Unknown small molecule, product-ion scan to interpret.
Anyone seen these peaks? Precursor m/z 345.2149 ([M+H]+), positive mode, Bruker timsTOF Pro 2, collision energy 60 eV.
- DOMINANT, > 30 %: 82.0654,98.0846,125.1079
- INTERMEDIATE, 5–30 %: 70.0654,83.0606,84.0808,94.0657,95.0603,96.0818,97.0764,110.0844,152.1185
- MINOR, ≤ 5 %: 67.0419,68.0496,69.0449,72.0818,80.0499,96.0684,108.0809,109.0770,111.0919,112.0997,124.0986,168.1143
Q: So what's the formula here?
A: C16H24N8O
Q: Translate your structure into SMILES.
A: CC(c1nc(C2CC2)no1)N1CCN(Cc2nnnn2C2CC2)CC1
